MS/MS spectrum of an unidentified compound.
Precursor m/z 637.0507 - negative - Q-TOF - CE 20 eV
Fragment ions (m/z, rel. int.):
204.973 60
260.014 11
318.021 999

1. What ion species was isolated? [2M-H]-
2. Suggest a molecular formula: C12H14ClNO5S
3. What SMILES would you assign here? C=CCN(CC(=O)O)S(=O)(=O)c1ccc(OC)c(Cl)c1
